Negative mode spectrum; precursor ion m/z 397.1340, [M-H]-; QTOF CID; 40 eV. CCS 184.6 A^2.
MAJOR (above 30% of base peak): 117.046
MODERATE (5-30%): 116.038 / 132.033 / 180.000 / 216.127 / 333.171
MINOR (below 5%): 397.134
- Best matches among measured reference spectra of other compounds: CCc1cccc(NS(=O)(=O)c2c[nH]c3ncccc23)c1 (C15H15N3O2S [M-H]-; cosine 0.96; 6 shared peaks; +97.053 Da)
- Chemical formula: C20H22N4O3S
- Formula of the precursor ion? C20H21N4O3S-
- Major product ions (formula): 216.127 C13H16N2O-, 180.000 C7H4N2O2S-, 132.033 C7H4N2O-, 117.046 C7H5N2-, 116.038 C7H4N2-
- What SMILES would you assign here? CC1CCCCN1C(=O)c1ccc(NS(=O)(=O)c2c[nH]c3ncccc23)cc1
